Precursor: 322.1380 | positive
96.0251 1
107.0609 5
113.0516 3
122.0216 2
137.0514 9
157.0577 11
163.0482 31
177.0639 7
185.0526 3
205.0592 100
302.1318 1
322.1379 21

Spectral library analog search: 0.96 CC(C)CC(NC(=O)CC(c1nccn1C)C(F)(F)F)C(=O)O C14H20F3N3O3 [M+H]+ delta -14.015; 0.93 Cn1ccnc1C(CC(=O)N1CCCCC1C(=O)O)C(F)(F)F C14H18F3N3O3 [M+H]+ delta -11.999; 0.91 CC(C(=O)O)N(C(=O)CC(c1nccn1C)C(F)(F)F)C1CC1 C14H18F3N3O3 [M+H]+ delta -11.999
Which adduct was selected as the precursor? [M+H]+
MONOISOTOPIC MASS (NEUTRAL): 321.1300
Which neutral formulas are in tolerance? C13H18F3N3O3 (+2.2 ppm), C7H19F3N7O2P (+5.4 ppm), C8H16F5N7O (-9.1 ppm), C16H15N7O (-9.6 ppm); 42 CHNOPSFCl formulas within 10 ppm
Which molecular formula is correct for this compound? C13H18F3N3O3
Please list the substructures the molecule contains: carboxylic acid, amide, imidazole, trifluoromethyl
Identify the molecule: 2-[4,4,4-trifluoro-3-(1-methyl-1H-imidazol-2-yl)butanamido]pentanoic acid
SMILES: C(CC)C(NC(=O)CC(c1nccn1C)C(F)(F)F)C(=O)O
Which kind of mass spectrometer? Bruker timsTOF Pro 2
Which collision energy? 20/40/60 eV combined
CCS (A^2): 169.6
